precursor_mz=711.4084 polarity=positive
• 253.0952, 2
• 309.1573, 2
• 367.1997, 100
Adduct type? [2M+Na]+. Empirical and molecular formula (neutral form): C20H28N2O3. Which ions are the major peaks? 367.1997 C20H28N2NaO3+. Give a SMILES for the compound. CCC1(CC)C(NC(=O)CN2CCc3ccccc3C2=O)CC1OC. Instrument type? Bruker timsTOF Pro 2. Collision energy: 60 eV. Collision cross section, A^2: 270.2.
